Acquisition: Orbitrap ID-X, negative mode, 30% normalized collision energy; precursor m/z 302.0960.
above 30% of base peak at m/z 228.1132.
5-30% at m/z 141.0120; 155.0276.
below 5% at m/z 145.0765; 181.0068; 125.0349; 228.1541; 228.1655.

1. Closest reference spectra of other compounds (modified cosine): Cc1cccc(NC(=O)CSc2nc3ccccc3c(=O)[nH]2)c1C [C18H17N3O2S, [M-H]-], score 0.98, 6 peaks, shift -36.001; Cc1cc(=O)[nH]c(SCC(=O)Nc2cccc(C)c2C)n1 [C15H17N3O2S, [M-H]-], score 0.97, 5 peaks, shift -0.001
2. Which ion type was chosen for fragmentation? [M-H]-
3. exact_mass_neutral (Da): 303.1041
4. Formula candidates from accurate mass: C12H21ClF3NS (-0.8 ppm), C8H14FN9OS (+2.2 ppm), C15H17N3O2S (-2.9 ppm); 21 CHNOPSFCl formulas within 5 ppm
5. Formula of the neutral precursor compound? C15H17N3O2S
6. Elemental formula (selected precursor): C15H16N3O2S-
7. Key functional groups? amide; thioether; benzene ring; pyrimidine
8. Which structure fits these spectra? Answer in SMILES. Cc1ccc(C)cc1NC(=O)CSc1nc(=O)cc(C)[nH]1
